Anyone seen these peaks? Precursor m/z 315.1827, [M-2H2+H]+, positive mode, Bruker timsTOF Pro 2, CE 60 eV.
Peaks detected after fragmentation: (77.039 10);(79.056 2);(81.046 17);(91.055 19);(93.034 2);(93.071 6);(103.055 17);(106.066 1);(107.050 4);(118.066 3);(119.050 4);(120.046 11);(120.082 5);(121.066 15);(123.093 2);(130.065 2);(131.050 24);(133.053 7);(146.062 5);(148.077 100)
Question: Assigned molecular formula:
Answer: C17H26N4O2
Question: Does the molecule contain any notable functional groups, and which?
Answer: amide; secondary amine; urea; benzene ring; piperazine
Question: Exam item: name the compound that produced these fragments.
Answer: [3-(3,5-dimethylpiperazin-1-yl)-1-(2-methylphenyl)-3-oxopropyl]urea
Question: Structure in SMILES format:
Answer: Cc1ccccc1C(CC(=O)N1CC(C)NC(C)C1)NC(N)=O
